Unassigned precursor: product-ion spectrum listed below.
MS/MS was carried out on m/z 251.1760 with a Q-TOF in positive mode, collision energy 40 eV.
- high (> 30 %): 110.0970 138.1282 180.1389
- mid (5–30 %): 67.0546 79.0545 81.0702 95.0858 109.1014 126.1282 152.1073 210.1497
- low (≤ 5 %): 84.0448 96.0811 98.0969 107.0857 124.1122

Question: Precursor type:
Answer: [M+H]+
Question: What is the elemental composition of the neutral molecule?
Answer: C14H22N2O2
Question: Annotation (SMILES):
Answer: CC(=O)N1CC(C(=O)N2CCC3(CCC3)CC2)C1
